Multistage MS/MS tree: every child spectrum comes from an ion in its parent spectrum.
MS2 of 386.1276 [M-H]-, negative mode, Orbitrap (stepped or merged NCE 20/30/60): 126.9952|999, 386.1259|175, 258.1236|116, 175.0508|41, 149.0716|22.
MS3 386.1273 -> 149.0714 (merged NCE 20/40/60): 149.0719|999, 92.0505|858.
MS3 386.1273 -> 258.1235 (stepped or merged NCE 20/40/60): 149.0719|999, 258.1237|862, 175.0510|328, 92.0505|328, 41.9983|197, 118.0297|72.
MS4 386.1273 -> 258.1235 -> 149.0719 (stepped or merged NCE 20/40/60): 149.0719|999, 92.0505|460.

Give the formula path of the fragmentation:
C20H21ClN3O3- -(C12H12ClNO2)-> C8H9N2O-
C20H21ClN3O3- -(C6H5ClO)-> C14H16N3O2- -(C6H7NO)-> C8H9N2O-
Which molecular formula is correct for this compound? C20H22ClN3O3
Structure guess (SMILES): CNC(=O)c1cccc(NC(=O)N2CCC(Oc3ccccc3Cl)CC2)c1
